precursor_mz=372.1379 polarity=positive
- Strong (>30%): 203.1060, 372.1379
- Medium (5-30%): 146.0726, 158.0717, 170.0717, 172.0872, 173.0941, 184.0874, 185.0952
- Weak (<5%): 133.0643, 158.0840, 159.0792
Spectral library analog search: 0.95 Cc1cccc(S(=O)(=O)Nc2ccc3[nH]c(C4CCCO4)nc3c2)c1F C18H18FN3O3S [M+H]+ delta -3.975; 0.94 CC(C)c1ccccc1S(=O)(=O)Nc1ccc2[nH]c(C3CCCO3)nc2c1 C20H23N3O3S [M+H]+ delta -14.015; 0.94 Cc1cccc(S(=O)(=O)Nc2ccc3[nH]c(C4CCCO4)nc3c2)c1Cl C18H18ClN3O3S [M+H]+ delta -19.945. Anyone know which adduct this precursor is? [M+H]+. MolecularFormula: C19H21N3O3S. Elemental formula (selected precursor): C19H22N3O3S+. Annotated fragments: 184.0874 C11H10N3+; 172.0872 C10H10N3+; 146.0726 C8H8N3+. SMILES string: CCc1ccccc1S(=O)(=O)Nc1ccc2[nH]c(C3CCCO3)nc2c1. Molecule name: 2-ethyl-N-[2-(oxolan-2-yl)-1H-1,3-benzodiazol-5-yl]benzene-1-sulfonamide. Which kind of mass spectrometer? Bruker timsTOF Pro 2. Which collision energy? 20/40/60 eV combined. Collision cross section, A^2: 195.4.
